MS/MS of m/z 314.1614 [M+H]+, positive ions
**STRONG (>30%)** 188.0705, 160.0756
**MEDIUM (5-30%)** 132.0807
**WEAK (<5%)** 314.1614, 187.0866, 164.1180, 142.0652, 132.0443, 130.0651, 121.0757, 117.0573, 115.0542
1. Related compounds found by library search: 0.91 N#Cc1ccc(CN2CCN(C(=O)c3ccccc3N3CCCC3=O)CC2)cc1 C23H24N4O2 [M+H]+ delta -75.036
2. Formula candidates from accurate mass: C16H19N5O2 (+0.8 ppm), C13H28FNO2S2 (-1.4 ppm), C13H23ClF3N3 (+2.8 ppm); 12 CHNOPSFCl formulas within 5 ppm
3. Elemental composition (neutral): C16H19N5O2
4. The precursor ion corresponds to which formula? C16H20N5O2+
5. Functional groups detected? amide, lactam, benzene ring
6. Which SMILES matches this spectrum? CC(NC(=O)c1ccccc1N1CCCC1=O)c1nncn1C
7. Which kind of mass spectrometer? Orbitrap ID-X
8. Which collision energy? stepped or merged NCE 20/30/60
